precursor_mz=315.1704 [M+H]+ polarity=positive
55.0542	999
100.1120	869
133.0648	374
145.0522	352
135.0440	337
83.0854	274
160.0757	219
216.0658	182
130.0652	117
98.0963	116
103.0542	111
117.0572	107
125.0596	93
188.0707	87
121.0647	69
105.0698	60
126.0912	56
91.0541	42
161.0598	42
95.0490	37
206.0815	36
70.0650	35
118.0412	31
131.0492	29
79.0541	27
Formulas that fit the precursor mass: C18H22N2O3 (+0.3 ppm), C16H24F2N2S (+0.9 ppm), C11H28ClN4O2P (-2.3 ppm), C13H25F3N2OS (-2.7 ppm), C12H28Cl2N4O (-2.8 ppm); 17 CHNOPSFCl formulas within 5 ppm. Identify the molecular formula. C18H22N2O3. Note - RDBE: 9. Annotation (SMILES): COc1cccc(-c2cc(CC(=O)N3CCCCC3C)no2)c1. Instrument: Orbitrap ID-X. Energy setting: NCE 60%.
